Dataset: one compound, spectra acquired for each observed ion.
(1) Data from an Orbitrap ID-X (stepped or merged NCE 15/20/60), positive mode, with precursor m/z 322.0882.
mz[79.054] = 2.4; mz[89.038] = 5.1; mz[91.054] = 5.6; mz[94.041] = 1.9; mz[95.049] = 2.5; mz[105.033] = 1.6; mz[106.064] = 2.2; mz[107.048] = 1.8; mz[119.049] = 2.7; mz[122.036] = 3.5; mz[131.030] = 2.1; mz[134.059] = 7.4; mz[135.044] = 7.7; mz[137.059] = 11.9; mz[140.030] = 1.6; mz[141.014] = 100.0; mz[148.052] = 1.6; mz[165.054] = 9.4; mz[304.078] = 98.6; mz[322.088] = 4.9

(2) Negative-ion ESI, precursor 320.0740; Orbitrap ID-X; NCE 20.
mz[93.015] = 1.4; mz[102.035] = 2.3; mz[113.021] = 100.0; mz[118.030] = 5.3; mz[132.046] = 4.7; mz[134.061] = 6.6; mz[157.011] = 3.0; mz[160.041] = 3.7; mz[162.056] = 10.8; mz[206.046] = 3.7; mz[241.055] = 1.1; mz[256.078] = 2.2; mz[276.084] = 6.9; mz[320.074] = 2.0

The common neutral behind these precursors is 321.0809 from 322.0882 as [M+H]+, 321.0813 from 320.0740 as [M-H]-.
FORMULA	C16H13F2NO4
FRAGMENTS	from the [M-H]- precursor, 276.084 C15H12F2NO2-, 162.056 C9H8NO2-, 134.061 C8H8NO-, 118.030 C7H4NO-, 113.021 C6H3F2-
SMILES	COc1cc(CNC(=O)c2cc(F)ccc2F)ccc1C(=O)O
